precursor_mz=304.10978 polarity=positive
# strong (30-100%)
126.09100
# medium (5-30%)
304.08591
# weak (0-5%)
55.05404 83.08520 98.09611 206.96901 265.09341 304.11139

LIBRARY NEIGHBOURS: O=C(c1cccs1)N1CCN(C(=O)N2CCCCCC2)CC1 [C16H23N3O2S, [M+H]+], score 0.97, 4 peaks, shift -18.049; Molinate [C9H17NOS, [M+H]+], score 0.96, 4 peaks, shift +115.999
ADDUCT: [M+H]+
FORMULA: C17H18ClNO2
PRECURSOR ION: C17H19ClNO2+
SMILES: c12ccccc1c(Cl)c(OC(=O)N1CCCCCC1)cc2
INSTRUMENT: Orbitrap ID-X
COLLISION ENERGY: NCE 20
